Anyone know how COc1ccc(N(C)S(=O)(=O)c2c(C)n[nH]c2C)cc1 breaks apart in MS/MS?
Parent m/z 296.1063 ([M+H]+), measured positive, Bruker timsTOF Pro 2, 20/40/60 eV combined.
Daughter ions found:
DOMINANT (>30%)	97.077 [C5H9N2+],136.076 [C8H10NO+],161.038,296.107 [C13H18N3O3S+]
INTERMEDIATE (5-30%)	77.039 [C6H5+],93.058 [C6H7N+],95.061 [C5H7N2+],96.069 [C5H8N2+],108.058,121.053 [C7H7NO+],122.060 [C7H8NO+]
MINOR (<5%)	144.036
Ion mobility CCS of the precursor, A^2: 168.0
